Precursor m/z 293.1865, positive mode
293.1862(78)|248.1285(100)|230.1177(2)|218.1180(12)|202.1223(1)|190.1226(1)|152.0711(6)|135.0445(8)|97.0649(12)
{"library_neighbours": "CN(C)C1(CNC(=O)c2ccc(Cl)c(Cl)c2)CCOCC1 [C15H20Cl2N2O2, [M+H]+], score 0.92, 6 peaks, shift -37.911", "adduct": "[M+H]+", "neutral_mass": "292.1787", "candidate_formulas": "C16H24N2O3 (+1.8 ppm), C13H25FN2O4 (-2.1 ppm), C14H29O4P (-3.8 ppm), C11H25ClN6O (+4.7 ppm), C10H25N6O2P (+5.3 ppm); 13 CHNOPSFCl formulas within 10 ppm", "formula": "C16H24N2O3", "fragments": "248.1285 C14H18NO3+, 218.1180 C13H16NO2+, 152.0711 C8H10NO2+, 135.0445 C8H7O2+, 97.0649 C6H9O+", "smiles": "CN(C)C1(CNC(=O)c2occ3c2CCC3)CCOCC1", "instrument": "Bruker timsTOF Pro 2", "collision_energy": "20 eV", "ccs": "171.5"}
